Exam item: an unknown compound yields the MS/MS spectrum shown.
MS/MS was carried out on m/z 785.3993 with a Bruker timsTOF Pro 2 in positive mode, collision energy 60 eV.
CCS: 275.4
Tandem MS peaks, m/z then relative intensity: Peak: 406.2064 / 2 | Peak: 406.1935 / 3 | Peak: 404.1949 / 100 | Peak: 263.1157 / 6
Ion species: [2M+Na]+
Mass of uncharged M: 381.2052
Formula, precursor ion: C44H54N6NaO6+
Fragment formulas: 404.1949 C22H27N3NaO3+; 263.1157 C15H16N2NaO+
Which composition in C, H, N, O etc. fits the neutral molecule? C22H27N3O3
Structure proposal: CC(NC(=O)N1CCN(C(=O)c2cccc3ccccc23)CC1)C1CCCO1
